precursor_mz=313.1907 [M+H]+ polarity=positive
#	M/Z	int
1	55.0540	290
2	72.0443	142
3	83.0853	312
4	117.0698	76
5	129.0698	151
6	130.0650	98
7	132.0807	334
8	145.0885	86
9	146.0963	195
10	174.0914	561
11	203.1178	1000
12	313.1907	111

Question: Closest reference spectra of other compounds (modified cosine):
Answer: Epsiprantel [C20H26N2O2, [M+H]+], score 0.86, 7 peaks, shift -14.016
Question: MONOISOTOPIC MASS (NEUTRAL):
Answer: 312.1838
Question: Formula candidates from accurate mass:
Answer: C9H22F2N8O2 (+0.1 ppm), C19H24N2O2 (-1.1 ppm), C12H24N8S (-3.3 ppm); 13 CHNOPSFCl formulas within 5 ppm
Question: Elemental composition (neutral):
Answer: C19H24N2O2
Question: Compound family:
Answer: Tetrahydroisoquinolines
Question: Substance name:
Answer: Praziquantel
Question: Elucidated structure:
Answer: O=C(C1CCCCC1)N1CC(=O)N2CCc3ccccc3C2C1
Question: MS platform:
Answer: Orbitrap ID-X, MSn scans merged into one pseudo-MS2
Question: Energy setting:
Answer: stepped or merged NCE 20/30/40/60
